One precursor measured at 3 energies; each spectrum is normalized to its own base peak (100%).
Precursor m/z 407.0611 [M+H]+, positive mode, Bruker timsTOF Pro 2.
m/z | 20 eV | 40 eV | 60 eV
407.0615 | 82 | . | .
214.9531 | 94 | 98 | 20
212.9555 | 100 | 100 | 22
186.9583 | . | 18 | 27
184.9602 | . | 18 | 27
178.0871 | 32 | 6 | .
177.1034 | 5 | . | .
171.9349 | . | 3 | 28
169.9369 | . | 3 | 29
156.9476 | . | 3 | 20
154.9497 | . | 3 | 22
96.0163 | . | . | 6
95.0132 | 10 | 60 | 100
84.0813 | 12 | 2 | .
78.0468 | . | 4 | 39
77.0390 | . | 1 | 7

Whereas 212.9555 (C8H6BrO2+) is the most intense fragment under gentle conditions, 95.0132 (C5H3O2+) prevails under harsh ones.
Fragments: 212.9555 C8H6BrO2+, 184.9602 C7H6BrO+, 178.0871 C10H12NO2+, 169.9369 C6H3BrO+, 154.9497 C6H4Br+, 95.0132 C5H3O2+, 84.0813 C5H10N+, 78.0468 C6H6+
Formula: C18H19BrN2O4
Smiles: COc1ccc(Br)c(C(=O)NC2CCN(C(=O)c3ccoc3)CC2)c1
